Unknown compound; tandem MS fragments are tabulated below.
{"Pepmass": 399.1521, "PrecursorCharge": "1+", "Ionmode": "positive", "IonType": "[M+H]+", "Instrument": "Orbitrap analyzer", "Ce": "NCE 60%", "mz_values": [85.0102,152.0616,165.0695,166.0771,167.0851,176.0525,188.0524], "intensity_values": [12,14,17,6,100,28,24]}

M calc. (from [M+H]+): 399.1521 - 1.0073 = 398.1448 Da
Accurate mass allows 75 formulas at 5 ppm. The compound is C25H22N2OS (-1.2 ppm, 16 rings plus double bonds).
Taking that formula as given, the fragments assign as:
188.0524 C11H10NS+, loss of C14H13NO
176.0525 C10H10NS+, loss of C15H13NO
167.0851 C13H11+, loss of C12H12N2OS
166.0771 C13H10+, loss of C12H13N2OS
165.0695 C13H9+, loss of C12H14N2OS
Substructures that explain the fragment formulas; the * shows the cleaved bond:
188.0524 *CCc1csc(-c2ccccc2)n1
176.0525 *Cc1csc(-c2ccccc2)n1
167.0851 *C(c1ccccc1)c1ccccc1
166.0771 *C(c1ccccc1)c1ccccc1
What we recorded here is 2,2-diphenyl-N-[2-(2-phenyl-1,3-thiazol-4-yl)ethyl]acetamide, with formula C25H22N2OS and SMILES O=C(NCCc1csc(-c2ccccc2)n1)C(c1ccccc1)c1ccccc1.
